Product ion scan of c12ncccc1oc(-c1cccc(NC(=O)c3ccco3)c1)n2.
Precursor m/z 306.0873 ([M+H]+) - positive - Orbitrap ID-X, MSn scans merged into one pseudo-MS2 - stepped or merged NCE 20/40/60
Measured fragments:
large, >30%: 306.0872 / 238.0611 / 184.0631. medium, 5-30%: 95.0126 / 213.0658 / 211.0740 / 94.0286 / 185.0709 / 66.0337 / 195.0551. small, <5%: 210.0662 / 56.0494.
